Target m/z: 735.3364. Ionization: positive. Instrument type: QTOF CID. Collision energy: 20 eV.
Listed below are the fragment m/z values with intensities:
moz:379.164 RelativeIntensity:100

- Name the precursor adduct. [2M+Na]+
- What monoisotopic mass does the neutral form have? 356.1736
- Determine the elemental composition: C20H24N2O4
- Give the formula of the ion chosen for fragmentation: C40H48N4NaO8+
